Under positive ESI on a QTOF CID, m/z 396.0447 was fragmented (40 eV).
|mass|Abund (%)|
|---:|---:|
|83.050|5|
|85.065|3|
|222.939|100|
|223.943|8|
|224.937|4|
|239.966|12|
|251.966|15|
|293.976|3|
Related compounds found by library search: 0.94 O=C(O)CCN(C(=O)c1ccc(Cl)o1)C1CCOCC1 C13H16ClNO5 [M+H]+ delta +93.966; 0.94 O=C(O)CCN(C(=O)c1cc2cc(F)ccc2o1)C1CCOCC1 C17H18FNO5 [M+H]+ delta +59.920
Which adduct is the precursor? [M+H]+
Theoretical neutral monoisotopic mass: 395.0368
Which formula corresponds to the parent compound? C17H18BrNO5
Structure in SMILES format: O=C(O)CCN(C(=O)c1cc2cc(Br)ccc2o1)C1CCOCC1
